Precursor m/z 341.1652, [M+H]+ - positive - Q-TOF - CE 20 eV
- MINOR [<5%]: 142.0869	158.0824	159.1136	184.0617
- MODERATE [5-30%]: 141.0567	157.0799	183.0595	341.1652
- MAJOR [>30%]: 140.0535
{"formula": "C15H24N4O3S", "name": "methyl 4-({[1-(2-ethyl-1,3-thiazol-4-yl)ethyl]carbamoyl}amino)piperidine-1-carboxylate", "smiles": "CCc1nc(C(C)NC(=O)NC2CCN(C(=O)OC)CC2)cs1"}
